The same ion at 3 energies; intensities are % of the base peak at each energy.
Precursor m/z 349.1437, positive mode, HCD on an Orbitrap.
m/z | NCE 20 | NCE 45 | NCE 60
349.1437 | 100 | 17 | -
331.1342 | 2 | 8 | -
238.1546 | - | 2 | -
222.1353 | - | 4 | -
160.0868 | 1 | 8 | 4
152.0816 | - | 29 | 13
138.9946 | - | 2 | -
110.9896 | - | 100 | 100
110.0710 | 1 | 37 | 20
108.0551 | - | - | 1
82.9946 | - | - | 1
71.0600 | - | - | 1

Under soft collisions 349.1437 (C15H21N6O2S+) leads; under hard collisions 110.9896 (C5H3OS+) leads.
Adduct: [M+H]+
Fragments: 110.9896 C5H3OS+
Formula: C15H20N6O2S
Smiles: CN(C)c1nc(CNC(=O)c2ccsc2)nc(N2CCOCC2)n1
